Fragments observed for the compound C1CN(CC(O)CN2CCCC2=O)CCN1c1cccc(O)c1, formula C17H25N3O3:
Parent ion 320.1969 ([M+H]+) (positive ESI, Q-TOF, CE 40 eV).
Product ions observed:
MINOR (<5%): 160.0754 [C10H10NO+]
INTERMEDIATE (5-30%): 217.1342 [C13H17N2O+], 175.0872 [C10H11N2O+], 166.0669, 148.0763 [C9H10NO+], 124.0762 [C7H10NO+], 114.0913 [C6H12NO+], 96.0808 [C6H10N+], 86.0601 [C4H8NO+], 70.0653 [C4H8N+]
DOMINANT (>30%): 142.0867 [C7H12NO2+], 98.0602 [C5H8NO+]
